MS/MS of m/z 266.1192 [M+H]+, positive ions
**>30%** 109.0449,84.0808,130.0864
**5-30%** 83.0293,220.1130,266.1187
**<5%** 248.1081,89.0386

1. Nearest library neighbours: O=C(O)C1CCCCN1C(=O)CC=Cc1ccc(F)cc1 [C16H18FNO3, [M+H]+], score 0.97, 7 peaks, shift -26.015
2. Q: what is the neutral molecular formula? C14H16FNO3
3. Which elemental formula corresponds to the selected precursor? C14H17FNO3+
4. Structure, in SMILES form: C1CCCC(C(=O)O)N1C(=O)Cc1ccc(F)cc1
5. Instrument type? Bruker timsTOF Pro 2
6. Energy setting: stepped 20/40/60 eV
7. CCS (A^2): 158.0
